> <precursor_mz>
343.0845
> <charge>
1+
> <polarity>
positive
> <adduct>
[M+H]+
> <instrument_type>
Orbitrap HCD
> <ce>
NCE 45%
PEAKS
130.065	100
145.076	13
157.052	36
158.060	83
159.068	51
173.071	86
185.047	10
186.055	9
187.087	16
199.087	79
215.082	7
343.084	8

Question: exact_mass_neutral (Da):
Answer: 342.0771
Question: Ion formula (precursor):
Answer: C18H16ClN2O3+
Question: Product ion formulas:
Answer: 215.082 C12H11N2O2+, 199.087 C12H11N2O+, 187.087 C11H11N2O+, 186.055 C11H8NO2+, 173.071 C10H9N2O+, 158.060 C10H8NO+, 145.076 C9H9N2+, 130.065 C9H8N+
Question: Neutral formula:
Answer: C18H15ClN2O3
Question: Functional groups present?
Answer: amide, benzene ring, pyridine, furan, aryl chloride
Question: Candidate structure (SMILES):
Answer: O=C(COc1ccc(Cl)cc1)NCc1cccnc1-c1ccco1
